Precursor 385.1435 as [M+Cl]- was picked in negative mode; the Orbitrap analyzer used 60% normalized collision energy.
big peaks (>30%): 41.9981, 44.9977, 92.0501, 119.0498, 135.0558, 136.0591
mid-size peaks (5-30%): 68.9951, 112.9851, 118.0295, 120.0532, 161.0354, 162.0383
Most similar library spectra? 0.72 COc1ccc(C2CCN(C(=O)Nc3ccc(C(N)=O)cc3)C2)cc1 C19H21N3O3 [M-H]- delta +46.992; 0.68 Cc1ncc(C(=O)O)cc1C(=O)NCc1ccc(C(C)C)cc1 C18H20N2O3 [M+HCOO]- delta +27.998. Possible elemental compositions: C20H22N4O2 (-0.5 ppm), C14H27ClF4N2O (-2.0 ppm), C13H22N10S (-2.5 ppm), C14H28Cl2N6 (-3.3 ppm), C17H23FN4O3 (-3.8 ppm); 23 CHNOPSFCl formulas within 5 ppm. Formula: C20H22N4O2. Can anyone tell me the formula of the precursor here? C20H22ClN4O2-. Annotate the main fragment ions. 119.0498 C8H7O-; 41.9981 CNO-. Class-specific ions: 41.9981 = cyanate. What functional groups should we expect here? amide, urea, benzene ring, indole. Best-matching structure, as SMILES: CC(NC(=O)C(Cc1c[nH]c2ccccc12)NC(N)=O)c1ccccc1.
